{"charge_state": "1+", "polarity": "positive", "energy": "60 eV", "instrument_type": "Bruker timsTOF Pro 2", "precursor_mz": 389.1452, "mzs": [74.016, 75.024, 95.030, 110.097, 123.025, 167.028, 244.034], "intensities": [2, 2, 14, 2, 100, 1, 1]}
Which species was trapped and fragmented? [M+H]+
Formula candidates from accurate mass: C19H21FN4O2S (+2.6 ppm), C11H20N10O4S (-2.7 ppm), C17H31Cl2FO2S (-6.9 ppm), C17H21N6O3P (-8.6 ppm), C21H24O5S (+9.0 ppm); 131 CHNOPSFCl formulas within 10 ppm
Formula: C19H21FN4O2S
Exercise: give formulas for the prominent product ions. 123.025 C7H4FO+; 95.030 C6H4F+
What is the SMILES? O=C(Cc1csc(NC(=O)c2ccccc2F)n1)NCCN1CC=CCC1
Compound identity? 2-fluoro-N-[4-({[2-(1,2,3,6-tetrahydropyridin-1-yl)ethyl]carbamoyl}methyl)-1,3-thiazol-2-yl]benzamide
